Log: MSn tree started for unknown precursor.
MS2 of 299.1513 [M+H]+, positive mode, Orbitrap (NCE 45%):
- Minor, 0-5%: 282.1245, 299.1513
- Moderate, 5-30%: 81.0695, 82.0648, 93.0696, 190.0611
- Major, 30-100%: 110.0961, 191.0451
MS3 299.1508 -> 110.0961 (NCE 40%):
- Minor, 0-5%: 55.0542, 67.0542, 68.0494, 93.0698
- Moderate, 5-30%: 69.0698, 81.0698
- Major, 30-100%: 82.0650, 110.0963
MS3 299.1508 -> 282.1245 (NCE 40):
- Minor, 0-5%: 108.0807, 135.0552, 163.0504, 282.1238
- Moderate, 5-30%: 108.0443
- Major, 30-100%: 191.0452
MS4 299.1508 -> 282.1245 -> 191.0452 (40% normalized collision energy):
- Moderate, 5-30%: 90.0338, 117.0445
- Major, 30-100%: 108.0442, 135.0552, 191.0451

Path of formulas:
C16H19N4O2+ -(C9H7N3O2)-> C7H12N+
C16H19N4O2+ -(H3N)-> C16H16N3O2+
FORMULA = C16H18N4O2
SMILES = O=C(NC12CCCC1NCC2)c1coc(-c2ccccn2)n1
